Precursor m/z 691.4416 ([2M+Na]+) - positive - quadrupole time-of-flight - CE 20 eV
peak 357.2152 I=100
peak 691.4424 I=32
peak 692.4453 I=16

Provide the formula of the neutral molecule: C19H30N2O3. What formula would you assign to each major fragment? 357.2152 C19H30N2NaO3+.
